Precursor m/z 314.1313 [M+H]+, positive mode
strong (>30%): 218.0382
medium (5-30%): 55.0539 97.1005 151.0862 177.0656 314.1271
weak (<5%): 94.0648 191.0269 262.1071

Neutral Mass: 313.1249
Formula: C17H19N3OS
Rdbe: 10
Smiles: C1CCCC(Cn2c(SCC#N)nc3ccccc3c2=O)C1
Instrument: Orbitrap ID-X
Collision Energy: NCE 30%
